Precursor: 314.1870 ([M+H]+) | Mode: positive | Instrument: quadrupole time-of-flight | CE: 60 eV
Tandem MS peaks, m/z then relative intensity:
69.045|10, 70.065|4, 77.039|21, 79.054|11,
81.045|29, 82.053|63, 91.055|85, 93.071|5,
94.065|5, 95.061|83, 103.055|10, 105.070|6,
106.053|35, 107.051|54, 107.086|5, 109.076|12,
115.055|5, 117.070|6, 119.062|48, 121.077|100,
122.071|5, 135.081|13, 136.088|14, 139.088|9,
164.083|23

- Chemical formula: C18H23N3O2
- Structural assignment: CCOc1ccccc1CCC(=O)NC1CCc2nccn2C1
